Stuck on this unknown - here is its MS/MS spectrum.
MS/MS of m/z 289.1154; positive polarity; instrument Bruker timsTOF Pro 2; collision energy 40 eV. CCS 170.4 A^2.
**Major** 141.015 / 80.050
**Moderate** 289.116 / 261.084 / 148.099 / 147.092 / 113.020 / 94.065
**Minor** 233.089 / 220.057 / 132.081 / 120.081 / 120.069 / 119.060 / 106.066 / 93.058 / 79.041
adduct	[M+H]+
neutral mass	288.1074
precursor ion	C16H15F2N2O+
fragments	261.084 C14H11F2N2O+, 148.099 C9H12N2+, 147.092 C9H11N2+, 141.015 C7H3F2O+, 113.020 C6H3F2+, 94.065 C6H8N+, 93.058 C6H7N+, 80.050 C5H6N+
neutral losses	C2H4 (ethylene) to 261.084
formula	C16H14F2N2O
rdbe	10
groups	amide; benzene ring; pyridine; pyrrolidine; aryl fluoride
smiles	O=C(c1cc(F)cc(F)c1)N1CCCC1c1ccncc1
